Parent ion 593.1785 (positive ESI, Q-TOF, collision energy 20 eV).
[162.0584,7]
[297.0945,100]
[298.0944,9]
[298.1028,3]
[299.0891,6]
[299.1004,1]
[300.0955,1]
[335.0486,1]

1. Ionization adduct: [2M+H]+
2. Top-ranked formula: C10H20N2O4S2
3. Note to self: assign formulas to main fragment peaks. 162.0584 C6H12NO2S+
4. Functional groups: sulfonamide; piperidine
5. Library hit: N-(1-methanesulfonylpiperidin-3-yl)-1-methylcyclopropane-1-sulfonamide
6. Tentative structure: CC1(S(=O)(=O)NC2CCCN(S(C)(=O)=O)C2)CC1
